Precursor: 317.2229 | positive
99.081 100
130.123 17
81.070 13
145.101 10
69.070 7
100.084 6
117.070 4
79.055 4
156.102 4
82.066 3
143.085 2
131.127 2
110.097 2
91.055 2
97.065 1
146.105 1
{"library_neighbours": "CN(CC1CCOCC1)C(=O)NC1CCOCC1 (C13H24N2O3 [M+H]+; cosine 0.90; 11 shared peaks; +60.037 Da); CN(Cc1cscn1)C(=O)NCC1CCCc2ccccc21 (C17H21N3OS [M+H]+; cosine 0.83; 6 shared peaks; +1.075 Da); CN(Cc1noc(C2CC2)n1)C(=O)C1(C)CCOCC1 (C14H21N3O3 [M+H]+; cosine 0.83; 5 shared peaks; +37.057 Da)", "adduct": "[M+H]+", "neutral_mass": "316.2151", "formula": "C19H28N2O2", "precursor_ion": "C19H29N2O2+", "fragments": "130.123 C7H16NO+, 99.081 C6H11O+, 81.070 C6H9+", "groups": "urea, benzene ring", "smiles": "CN(CC1CCOCC1)C(=O)NCCC1Cc2ccccc2C1", "name": "3-[2-(2,3-dihydro-1H-inden-2-yl)ethyl]-1-methyl-1-[(oxan-4-yl)methyl]urea", "instrument": "Bruker timsTOF Pro 2", "collision_energy": "40 eV", "ccs": "259.9"}
